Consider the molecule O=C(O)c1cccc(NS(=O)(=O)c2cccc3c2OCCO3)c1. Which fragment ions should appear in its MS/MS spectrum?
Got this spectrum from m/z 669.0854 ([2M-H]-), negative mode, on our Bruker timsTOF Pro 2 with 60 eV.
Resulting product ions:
[134.0375, 11]
[135.0490, 3]
[150.0313, 26]
[170.0612, 3]
[198.0016, 6]
[198.0532, 4]
[198.0588, 4]
[199.0052, 6]
[264.0345, 11]
[290.0481, 18]
[334.0402, 100]
